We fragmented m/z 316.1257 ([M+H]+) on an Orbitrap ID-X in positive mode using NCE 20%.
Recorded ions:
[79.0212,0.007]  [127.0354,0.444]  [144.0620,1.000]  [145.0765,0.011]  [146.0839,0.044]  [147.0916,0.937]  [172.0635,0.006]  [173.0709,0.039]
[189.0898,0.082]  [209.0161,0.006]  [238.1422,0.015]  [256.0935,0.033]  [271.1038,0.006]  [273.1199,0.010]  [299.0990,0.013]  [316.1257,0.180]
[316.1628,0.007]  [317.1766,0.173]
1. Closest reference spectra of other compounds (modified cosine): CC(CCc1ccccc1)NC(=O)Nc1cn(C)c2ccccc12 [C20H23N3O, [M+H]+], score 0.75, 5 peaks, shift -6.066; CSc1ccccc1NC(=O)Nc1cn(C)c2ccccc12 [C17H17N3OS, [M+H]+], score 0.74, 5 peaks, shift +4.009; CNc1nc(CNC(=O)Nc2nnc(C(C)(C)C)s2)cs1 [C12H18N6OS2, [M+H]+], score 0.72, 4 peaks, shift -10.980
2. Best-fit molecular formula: C17H15F2N3O
3. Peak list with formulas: 189.0898 C10H11N3O+; 173.0709 C10H9N2O+; 147.0916 C9H11N2+; 146.0839 C9H10N2+; 144.0620 C7H8F2N+; 127.0354 C7H5F2+
4. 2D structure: Cn1cc(NC(=O)NCc2c(F)cccc2F)c2ccccc21
